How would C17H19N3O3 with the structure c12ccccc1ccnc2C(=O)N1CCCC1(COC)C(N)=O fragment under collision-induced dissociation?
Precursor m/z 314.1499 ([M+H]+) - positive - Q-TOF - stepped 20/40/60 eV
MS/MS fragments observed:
128.050	100	C9H6N+
269.130	88	C16H17N2O2+
297.125	8	C17H17N2O3+
282.124	5	C16H16N3O2+
156.045	5	C10H6NO+
101.039	5
241.134	4	C15H17N2O+
209.108	4	C14H13N2+
314.151	3	C17H20N3O3+
237.103	2	C15H13N2O+
Ion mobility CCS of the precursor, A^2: 167.5
